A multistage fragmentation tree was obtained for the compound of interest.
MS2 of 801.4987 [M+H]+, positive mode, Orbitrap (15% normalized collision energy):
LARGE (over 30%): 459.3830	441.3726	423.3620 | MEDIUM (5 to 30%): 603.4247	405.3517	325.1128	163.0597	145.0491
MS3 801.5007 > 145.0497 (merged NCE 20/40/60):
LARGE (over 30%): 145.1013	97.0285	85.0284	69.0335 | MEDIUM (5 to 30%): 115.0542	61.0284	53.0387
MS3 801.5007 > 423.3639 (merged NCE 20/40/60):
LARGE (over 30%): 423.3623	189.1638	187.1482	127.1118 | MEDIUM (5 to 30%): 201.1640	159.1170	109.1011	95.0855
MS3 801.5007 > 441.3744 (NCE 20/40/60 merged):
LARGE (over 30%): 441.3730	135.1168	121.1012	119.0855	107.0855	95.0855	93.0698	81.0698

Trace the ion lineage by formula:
C42H73O14+ -(C36H64O10)-> C6H9O4+
C42H73O14+ -(C12H26O13)-> C30H47O+
C42H73O14+ -(C12H24O12)-> C30H49O2+
What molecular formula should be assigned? C42H72O14
Proposed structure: CC(CCC(O)C(C)(C)O)C1CCC2(C)C3CC=C4C(CCC(OC5OC(COC6OC(CO)C(O)C(O)C6O)C(O)C(O)C5O)C4(C)C)C3(C)C(O)CC12C
Which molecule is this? Mogroside II-A2
